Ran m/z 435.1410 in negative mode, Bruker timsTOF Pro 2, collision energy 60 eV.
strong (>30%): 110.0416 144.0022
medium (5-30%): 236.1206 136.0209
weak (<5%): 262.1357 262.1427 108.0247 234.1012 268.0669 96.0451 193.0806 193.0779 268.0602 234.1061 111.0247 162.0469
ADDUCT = [M-H]-
FORMULA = C21H23ClF2N4O2
SMILES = CC(C(=O)Nc1ccc(F)cc1Cl)N1CCN(CC(=O)Nc2cccc(F)c2)CC1
NAME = N-(2-chloro-4-fluorophenyl)-2-(4-{[(3-fluorophenyl)carbamoyl]methyl}piperazin-1-yl)propanamide
